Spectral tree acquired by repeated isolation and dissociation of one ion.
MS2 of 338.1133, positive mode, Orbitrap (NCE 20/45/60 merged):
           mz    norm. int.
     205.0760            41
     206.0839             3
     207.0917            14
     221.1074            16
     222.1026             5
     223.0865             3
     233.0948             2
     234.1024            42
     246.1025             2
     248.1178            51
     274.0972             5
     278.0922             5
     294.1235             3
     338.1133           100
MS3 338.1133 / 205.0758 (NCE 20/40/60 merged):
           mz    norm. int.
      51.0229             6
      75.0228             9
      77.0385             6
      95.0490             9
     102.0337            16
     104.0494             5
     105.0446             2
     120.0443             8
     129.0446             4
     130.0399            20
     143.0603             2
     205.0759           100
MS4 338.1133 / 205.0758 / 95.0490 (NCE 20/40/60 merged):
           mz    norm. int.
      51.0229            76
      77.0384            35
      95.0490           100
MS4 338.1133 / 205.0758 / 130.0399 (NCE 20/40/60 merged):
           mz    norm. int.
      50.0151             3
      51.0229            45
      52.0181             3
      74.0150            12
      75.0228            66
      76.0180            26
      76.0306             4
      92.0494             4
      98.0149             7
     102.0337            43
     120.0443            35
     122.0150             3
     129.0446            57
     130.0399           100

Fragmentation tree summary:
C18H16N3O4+, minus C4H7NO4 gives C14H9N2+
Ion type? [M+H]+
What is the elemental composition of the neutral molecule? C18H15N3O4
Report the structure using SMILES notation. O=C(O)CC(Nc1nc(-c2ccccc2)nc2ccccc12)C(=O)O
